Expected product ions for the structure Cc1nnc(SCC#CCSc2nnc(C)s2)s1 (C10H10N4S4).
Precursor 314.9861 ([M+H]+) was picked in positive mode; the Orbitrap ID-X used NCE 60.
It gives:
strong (>30%): 84.0024 [C4H4S+] 98.0055 183.0046 [C7H7N2S2+]
medium (5-30%): 44.9791 [CHS+] 58.9947 66.0335 70.9946 [C3H3S+] 82.9946 [C4H3S+] 85.0103 [C4H5S+] 95.0488 101.9463 [C2NS2+] 110.0056 114.9668 [C4H3S2+] 116.0162 141.9778 142.9856
weak (<5%): 54.0336 71.9898 105.0444 115.9746 [C4H4S2+]
